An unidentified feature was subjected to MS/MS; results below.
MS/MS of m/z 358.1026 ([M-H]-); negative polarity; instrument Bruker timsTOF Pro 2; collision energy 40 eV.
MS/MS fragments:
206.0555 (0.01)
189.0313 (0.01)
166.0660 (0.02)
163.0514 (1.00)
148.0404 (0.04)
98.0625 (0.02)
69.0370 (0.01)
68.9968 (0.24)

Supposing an [M-H]- ion, M works out to 358.1026 + 1.0073 = 359.1099 Da.
Mass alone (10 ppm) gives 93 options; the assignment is C15H16F3N3O4, error +1.6 ppm, RDBE 8.
What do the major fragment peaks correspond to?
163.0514 C8H7N2O2-, loss of C7H8F3NO2
148.0404 C8H6NO2-, loss of C7H9F3N2O2
68.9968 CF3-, loss of C14H15N3O4
The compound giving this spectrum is 4-hydroxy-N-[5-(2-methylfuran-3-yl)-1,2-oxazol-3-yl]-4-(trifluoromethyl)piperidine-1-carboxamide, C15H16F3N3O4, SMILES Cc1occc1-c1cc(NC(=O)N2CCC(O)(C(F)(F)F)CC2)no1.
